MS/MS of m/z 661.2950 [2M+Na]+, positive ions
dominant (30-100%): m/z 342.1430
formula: C16H21N3O4
fragments: 342.1430 C16H21N3NaO4+
rdbe: 8
instrument: Bruker timsTOF Pro 2
collision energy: 20 eV
ccs: 245.6
